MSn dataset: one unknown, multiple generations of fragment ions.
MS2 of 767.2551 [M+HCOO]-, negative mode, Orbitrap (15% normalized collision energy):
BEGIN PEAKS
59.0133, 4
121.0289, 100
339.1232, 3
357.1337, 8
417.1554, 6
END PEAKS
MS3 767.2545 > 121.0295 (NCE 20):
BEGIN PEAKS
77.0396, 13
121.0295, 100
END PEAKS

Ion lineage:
C39H43O16- -(C32H38O14)-> C7H5O2-
{"formula": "C38H42O14", "class": "Carboxylic acids and derivatives", "np_class": "Terpenoids; Diterpenoids", "smiles": "C=C1C(OC(=O)c2ccccc2)C(O)C(=O)C(C)(C)C2OC2C(C)C(=O)C2(OC(C)=O)C(C1OC(=O)c1ccccc1)C(OC(C)=O)C(C)(O)C2O", "name": "Kansuinine B", "reported_from": "Euphorbia kansui"}
